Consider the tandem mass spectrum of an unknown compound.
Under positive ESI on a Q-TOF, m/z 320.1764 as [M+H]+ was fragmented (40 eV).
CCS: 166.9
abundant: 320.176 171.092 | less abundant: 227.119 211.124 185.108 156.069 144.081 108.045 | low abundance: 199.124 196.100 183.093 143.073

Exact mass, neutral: 319.1685
Which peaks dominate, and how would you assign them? 227.119 C14H15N2O+, 211.124 C14H15N2+, 171.092 C11H11N2+
Calculated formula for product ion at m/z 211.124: C14H15N2+
Which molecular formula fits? C20H21N3O
Identify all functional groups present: aniline nitrogen, benzene ring, pyridine, pyrrolidine
Proper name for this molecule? 8-methyl-4-{3-[(pyridin-4-yl)methoxy]pyrrolidin-1-yl}quinoline
Q: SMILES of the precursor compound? Cc1cccc2c(N3CCC(OCc4ccncc4)C3)ccnc12
